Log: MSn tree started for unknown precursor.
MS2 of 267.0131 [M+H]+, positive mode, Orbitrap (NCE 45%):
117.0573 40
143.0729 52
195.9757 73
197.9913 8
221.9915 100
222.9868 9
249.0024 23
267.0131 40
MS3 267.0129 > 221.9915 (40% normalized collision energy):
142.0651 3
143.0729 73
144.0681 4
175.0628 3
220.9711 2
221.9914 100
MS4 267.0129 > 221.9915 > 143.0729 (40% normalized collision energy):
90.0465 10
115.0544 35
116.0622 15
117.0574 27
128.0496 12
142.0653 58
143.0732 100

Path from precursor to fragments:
C11H12BrN2O+ -(CH3NO)-> C10H9BrN+ -(Br)-> C10H9N+
Question: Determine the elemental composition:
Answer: C11H11BrN2O
Question: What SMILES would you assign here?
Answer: CC1=NC(C)C(=O)Nc2cc(Br)ccc21
